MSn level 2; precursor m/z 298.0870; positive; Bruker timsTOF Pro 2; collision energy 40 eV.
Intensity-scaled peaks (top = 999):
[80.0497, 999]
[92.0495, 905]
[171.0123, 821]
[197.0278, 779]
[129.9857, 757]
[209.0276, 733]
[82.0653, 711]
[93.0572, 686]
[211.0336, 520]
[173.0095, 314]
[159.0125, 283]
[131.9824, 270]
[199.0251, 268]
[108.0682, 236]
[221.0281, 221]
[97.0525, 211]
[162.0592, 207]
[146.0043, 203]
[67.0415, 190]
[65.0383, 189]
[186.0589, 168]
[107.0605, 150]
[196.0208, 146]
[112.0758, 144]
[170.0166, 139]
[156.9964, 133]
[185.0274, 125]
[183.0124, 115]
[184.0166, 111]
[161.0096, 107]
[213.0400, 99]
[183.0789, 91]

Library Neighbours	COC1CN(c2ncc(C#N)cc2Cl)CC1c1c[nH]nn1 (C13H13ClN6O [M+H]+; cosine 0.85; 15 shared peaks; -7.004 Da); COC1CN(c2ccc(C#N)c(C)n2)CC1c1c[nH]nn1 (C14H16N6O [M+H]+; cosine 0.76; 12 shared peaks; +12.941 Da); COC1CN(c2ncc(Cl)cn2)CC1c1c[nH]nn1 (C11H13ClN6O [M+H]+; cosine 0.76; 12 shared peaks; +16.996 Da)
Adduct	[M+H]+
Formula	C12H13ClFN5O
Fragments	209.0276 C10H7ClFN2+; 197.0278 C9H7ClFN2+; 171.0123 C7H5ClFN2+; 162.0592 C9H7FN2+; 159.0125 C6H5ClFN2+; 129.9857 C5H2ClFN+; 82.0653 C5H8N+; 80.0497 C5H6N+
Smiles	COC1CN(c2ncc(Cl)cc2F)CC1c1c[nH]nn1
